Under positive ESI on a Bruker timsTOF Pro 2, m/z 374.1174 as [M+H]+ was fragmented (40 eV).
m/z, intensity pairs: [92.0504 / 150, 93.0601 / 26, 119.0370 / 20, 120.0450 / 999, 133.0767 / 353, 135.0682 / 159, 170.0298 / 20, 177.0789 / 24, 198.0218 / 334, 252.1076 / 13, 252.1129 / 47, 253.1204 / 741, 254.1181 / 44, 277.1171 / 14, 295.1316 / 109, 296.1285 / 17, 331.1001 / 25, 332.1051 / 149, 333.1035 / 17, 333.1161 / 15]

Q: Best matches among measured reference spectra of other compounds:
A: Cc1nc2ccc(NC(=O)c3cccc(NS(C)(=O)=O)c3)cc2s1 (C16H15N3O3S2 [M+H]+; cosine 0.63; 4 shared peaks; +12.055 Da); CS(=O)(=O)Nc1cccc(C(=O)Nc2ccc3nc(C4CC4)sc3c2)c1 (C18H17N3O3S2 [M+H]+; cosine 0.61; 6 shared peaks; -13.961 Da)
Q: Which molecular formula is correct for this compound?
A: C18H19N3O4S
Q: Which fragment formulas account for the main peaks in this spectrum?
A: 332.1051 C16H18N3O3S+; 295.1316 C17H17N3O2+; 252.1129 C15H14N3O+; 198.0218 C8H8NO3S+; 135.0682 C8H9NO+; 133.0767 C8H9N2+; 120.0450 C7H6NO+; 92.0504 C6H6N+
Q: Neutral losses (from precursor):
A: C2H2O (ketene) to 332.1051
Q: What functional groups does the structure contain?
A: amide, aniline nitrogen, sulfonamide, benzene ring
Q: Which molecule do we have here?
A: N-(1-acetyl-2,3-dihydro-1H-indol-5-yl)-3-methanesulfonamidobenzamide
Q: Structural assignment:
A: c1c(NS(C)(=O)=O)cccc1C(=O)Nc1ccc2c(c1)CCN2C(C)=O
